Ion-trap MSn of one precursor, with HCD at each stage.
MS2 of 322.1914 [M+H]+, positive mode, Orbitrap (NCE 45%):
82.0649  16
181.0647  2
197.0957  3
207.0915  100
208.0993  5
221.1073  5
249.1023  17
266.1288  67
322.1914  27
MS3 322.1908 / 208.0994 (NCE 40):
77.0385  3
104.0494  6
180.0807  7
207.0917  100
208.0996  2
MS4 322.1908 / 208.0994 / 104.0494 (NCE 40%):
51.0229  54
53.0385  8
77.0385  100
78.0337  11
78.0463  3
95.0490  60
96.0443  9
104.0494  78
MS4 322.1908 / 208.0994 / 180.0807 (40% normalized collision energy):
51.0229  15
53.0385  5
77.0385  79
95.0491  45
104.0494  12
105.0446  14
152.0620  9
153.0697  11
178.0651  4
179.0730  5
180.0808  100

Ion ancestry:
C20H24N3O+, minus C6H12NO gives C14H12N2+, minus CH2N gives C13H10N+
{"formula": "C20H23N3O", "smiles": "CC(C)(C)NC(=O)CCc1ccc2nc(-c3ccccc3)[nH]c2c1"}
